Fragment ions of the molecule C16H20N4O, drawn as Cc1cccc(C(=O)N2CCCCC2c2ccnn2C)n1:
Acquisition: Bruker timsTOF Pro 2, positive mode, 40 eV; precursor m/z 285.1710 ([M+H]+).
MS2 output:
mz_array = [92.050, 149.108, 95.061, 121.076, 120.045, 133.076, 94.066, 192.114, 65.039, 134.084, 108.081, 80.049];
intensity_array = [100, 19, 15, 11, 6, 5, 4, 4, 4, 3, 3, 3];
Collision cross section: 172.1
